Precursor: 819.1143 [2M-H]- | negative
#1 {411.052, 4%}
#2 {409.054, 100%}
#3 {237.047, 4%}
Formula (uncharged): C17H16ClFN4O3S
Instrument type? Bruker timsTOF Pro 2
CE: stepped 20/40/60 eV
Collision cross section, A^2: 266.0
